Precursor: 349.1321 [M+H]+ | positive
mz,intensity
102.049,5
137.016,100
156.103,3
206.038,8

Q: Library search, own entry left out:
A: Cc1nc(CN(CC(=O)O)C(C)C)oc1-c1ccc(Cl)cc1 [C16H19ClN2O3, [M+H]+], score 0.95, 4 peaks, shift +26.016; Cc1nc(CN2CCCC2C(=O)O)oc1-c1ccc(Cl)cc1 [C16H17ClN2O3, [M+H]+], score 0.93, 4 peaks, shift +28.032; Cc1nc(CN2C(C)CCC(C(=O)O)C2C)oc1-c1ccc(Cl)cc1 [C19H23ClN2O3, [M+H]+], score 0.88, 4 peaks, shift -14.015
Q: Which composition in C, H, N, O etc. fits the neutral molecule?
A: C18H21ClN2O3
Q: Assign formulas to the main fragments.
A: 206.038 C11H9ClNO+
Q: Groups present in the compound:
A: carboxylic acid, tertiary amine, benzene ring, aryl chloride
Q: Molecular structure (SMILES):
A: c1(-c2oc(CN(C3CCC3)C(C)C(=O)O)nc2C)ccc(Cl)cc1
Q: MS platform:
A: Bruker timsTOF Pro 2
Q: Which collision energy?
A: 40 eV
Q: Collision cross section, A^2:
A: 185.6
